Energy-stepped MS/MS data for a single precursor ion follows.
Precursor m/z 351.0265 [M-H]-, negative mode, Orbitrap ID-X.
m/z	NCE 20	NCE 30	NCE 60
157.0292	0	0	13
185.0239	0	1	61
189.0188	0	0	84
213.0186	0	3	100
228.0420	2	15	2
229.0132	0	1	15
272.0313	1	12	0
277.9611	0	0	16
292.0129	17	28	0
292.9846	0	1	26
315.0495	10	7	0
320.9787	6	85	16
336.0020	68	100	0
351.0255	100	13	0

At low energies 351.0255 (C16H12ClO7-) dominates the spectrum; 213.0186 (C12H5O4-) does so at high energies.
{"fragments": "336.0020 C15H9ClO7-, 320.9787 C14H6ClO7-, 292.9846 C13H6ClO6-, 292.0129 C14H9ClO5-, 272.0313 C14H8O6-, 229.0132 C12H5O5-, 228.0420 C13H8O4-, 213.0186 C12H5O4-", "formula": "C16H13ClO7", "np_class": "Shikimates and Phenylpropanoids > Coumarins > Isocoumarins", "smiles": "COC1=C(Cl)C(C)(O)c2c(oc(=O)c3c(O)cc(OC)cc23)C1=O", "name": "(1R)-2-chloro-1,7-dihydroxy-3,9-dimethoxy-1-methylbenzo[c]chromene-4,6-dione"}
